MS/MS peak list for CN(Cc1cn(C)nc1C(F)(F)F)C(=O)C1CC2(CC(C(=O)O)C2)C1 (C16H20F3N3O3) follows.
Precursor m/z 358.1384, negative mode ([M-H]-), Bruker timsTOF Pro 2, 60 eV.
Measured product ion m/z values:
abundant (30-100%)	149.033
less abundant (5-30%)	71.015	106.004	109.021	111.046	196.099
low abundance (0-5%)	91.029	93.034	129.026	134.008	176.046	328.095
CCS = 178.1
